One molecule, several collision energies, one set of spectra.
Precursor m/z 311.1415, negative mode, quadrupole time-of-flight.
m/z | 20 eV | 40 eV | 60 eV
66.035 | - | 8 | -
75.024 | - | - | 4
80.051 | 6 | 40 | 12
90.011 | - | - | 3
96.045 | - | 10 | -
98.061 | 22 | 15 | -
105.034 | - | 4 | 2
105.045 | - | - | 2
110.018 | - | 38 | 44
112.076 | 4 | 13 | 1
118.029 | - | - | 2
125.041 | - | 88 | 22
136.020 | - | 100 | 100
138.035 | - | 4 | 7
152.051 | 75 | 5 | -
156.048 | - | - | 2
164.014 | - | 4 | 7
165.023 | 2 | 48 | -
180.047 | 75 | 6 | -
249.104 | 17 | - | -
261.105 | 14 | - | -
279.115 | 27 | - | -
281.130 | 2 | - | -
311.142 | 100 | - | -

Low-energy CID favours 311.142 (C15H20FN2O4-), whereas high-energy CID favours 136.020 (C7H3FNO-).
adduct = [M-H]-
formula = C15H21FN2O4
smiles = COc1ccc(CNC(=O)N2CC(OC)CC2CO)cc1F
